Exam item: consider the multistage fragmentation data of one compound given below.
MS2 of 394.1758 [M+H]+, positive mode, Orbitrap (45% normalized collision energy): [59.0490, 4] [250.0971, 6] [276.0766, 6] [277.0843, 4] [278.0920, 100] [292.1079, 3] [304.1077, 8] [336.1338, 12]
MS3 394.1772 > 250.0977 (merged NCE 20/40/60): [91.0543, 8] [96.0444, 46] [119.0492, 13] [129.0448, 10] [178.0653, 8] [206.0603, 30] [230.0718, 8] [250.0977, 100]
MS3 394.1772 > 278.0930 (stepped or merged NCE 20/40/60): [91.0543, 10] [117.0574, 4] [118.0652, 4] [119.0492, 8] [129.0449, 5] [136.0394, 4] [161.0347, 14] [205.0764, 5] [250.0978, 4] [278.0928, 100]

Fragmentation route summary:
C22H24N3O4+ -(C7H12O3)-> C15H12N3O+
C22H24N3O4+ -(C6H12O2)-> C16H12N3O2+
FORMULA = C22H23N3O4
CLASS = Diazanaphthalenes / Benzodiazines
SMILES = C#Cc1cccc(Nc2ncnc3cc(OCCOC)c(OCCOC)cc23)c1
NAME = Erlotinib
